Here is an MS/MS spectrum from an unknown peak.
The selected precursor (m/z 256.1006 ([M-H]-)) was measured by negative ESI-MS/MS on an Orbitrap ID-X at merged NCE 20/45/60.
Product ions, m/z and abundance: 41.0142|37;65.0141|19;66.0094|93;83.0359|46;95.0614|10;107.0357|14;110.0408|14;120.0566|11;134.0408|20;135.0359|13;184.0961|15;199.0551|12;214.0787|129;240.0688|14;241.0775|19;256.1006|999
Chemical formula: C13H12FN5. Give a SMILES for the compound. CCc1cc(Nc2ccc(F)cc2)n2ncnc2n1.
